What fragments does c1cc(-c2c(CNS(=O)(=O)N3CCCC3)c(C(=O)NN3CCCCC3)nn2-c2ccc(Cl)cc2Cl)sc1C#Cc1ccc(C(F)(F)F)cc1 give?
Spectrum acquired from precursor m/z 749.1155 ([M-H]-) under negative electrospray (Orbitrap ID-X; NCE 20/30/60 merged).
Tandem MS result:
strong (>30%): 134.0277 64.9698 63.9620
medium (5-30%): 749.1122 614.0781 515.9941 460.9889 149.0386
